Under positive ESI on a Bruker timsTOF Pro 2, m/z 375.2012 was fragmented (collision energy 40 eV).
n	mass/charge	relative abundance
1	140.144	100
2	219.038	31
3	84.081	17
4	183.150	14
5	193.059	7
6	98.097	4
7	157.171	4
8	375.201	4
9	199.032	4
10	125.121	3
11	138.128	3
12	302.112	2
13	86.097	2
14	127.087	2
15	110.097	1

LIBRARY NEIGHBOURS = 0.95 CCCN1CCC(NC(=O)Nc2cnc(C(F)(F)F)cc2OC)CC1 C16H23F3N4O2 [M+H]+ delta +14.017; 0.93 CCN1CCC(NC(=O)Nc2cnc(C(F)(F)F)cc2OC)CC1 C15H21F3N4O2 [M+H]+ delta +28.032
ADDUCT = [M+H]+
NEUTRAL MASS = 374.1930
FORMULA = C17H25F3N4O2
DIAGNOSTIC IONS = 84.081 = tetrahydropyridinium (piperidine type)
SMILES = c1nc(C(F)(F)F)cc(OC)c1NC(=O)NC1CCN(CC(C)C)CC1
